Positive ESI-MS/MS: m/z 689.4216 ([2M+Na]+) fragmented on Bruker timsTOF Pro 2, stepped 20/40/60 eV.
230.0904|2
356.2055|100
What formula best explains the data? C17H27N5O2. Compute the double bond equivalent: 7. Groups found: tertiary amine; urea; piperazine. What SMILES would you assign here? CC(C)C(NC(=O)N1CCN(C2CC2)CC1)c1nc(C2CC2)no1. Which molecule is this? 4-cyclopropyl-N-[1-(3-cyclopropyl-1,2,4-oxadiazol-5-yl)-2-methylpropyl]piperazine-1-carboxamide.
